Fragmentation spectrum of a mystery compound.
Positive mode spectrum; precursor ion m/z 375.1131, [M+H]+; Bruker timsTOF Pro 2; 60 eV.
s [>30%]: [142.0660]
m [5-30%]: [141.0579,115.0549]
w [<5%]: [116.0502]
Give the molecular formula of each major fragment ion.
142.0660 C10H8N+
Molecular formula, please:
C17H18N4O4S
How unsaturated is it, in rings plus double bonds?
11
Inferred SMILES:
Cc1nnc(C2CN(S(=O)(=O)Cc3cccc4cccnc34)CCO2)o1
